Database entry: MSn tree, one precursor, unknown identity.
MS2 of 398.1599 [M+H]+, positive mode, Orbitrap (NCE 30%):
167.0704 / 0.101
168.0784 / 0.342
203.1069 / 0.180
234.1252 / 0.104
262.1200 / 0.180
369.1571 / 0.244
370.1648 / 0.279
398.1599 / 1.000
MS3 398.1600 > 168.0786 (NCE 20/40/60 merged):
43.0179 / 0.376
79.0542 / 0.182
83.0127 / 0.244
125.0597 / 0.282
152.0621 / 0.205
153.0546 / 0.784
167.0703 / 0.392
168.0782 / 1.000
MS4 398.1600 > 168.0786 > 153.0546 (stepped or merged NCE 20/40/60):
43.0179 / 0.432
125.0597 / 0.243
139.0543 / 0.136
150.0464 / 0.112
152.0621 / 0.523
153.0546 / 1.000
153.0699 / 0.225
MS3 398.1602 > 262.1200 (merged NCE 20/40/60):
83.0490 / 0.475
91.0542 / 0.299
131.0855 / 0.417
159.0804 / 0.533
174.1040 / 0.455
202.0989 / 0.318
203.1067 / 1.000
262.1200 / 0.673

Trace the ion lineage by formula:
C22H24NO6+ -(C13H12NO3)-> C9H12O3+ -(CH3)-> C8H9O3+
C22H24NO6+ -(C7H6NO2)-> C15H18O4+
{"formula": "C22H23NO6", "class": "Benzenoids > Benzene and substituted derivatives > Nitrobenzenes", "np_class": "Polyketides; Cyclic polyketides; 4-pyrone derivatives", "name": "Aureothin", "smiles": "COc1oc(C2CC(=CC(C)=Cc3ccc([N+](=O)[O-])cc3)CO2)c(C)c(=O)c1C"}
